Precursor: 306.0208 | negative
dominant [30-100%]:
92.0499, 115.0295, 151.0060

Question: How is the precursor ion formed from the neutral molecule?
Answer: [M-H]-
Question: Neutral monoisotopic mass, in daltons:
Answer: 307.0279
Question: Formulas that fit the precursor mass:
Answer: C9H7F6NO4 (+0.5 ppm), C14H11Cl2N3O (+0.5 ppm), C8H12ClF2NO7 (+3.4 ppm); 38 CHNOPSFCl formulas within 5 ppm
Question: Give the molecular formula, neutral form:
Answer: C14H11Cl2N3O
Question: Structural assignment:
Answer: O=C(NN=Cc1cccc(Cl)c1Cl)Nc1ccccc1
Question: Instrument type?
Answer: Orbitrap ID-X
Question: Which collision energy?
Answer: NCE 60%
